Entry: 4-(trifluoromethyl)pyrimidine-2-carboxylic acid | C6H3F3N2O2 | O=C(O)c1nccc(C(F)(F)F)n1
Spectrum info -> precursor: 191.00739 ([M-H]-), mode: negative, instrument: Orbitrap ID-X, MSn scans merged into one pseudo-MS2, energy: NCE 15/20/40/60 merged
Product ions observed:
50.00337 | 0.18
68.99548 | 0.45 "CF3-"
77.01421 | 0.10 "C4HN2-"
92.99560 | 0.12
100.00027 | 0.04
147.01714 | 1.00 "C5H2F3N2-"
191.00671 | 0.07 "C6H2F3N2O2-"
